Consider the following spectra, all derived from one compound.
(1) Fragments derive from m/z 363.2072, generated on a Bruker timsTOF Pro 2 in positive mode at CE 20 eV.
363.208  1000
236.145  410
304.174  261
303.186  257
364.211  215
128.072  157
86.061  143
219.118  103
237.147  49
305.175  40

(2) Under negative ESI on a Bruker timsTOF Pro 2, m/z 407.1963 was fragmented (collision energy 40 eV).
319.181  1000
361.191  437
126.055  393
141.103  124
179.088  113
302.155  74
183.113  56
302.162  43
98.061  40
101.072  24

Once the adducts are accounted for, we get 362.1999 from 363.2072 as [M+H]+; 362.1981 from 407.1963 as [M+HCOO]-.
- What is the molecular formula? C23H26N2O2
- Write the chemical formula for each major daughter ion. from the [M+HCOO]- precursor, 361.191 C23H25N2O2-, 319.181 C21H23N2O-, 302.155 C21H20NO-, 141.103 C7H13N2O-, 126.055 C6H8NO2-
- Name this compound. 4-acetamido-N-({tetracyclo[6.6.2.0^{2,7}.0^{9,14}]hexadeca-2,4,6,9,11,13-hexaen-15-yl}methyl)butanamide
- In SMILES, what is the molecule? CC(=O)NCCCC(=O)NCC1CC2c3ccccc3C1c1ccccc12
